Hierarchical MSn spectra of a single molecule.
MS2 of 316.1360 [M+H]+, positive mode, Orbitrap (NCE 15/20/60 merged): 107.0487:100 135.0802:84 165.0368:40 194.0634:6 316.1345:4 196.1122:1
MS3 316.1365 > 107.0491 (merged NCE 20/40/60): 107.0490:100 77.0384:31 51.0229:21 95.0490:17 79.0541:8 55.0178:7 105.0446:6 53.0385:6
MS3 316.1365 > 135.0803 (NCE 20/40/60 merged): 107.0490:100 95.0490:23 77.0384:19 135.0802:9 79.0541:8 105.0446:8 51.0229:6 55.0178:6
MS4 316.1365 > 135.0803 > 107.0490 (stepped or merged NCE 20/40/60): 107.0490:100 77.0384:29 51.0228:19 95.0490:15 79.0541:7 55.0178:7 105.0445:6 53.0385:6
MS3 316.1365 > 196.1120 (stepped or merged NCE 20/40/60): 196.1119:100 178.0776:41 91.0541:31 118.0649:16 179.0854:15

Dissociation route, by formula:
C18H22NO2S+ -(C11H15NOS)-> C7H7O+
C18H22NO2S+ -(C9H11NOS)-> C9H11O+ -(C2H4)-> C7H7O+
Which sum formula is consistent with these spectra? C18H21NO2S. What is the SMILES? CCOc1ccc(CNC(=O)c2cc3c(s2)CCCC3)cc1.
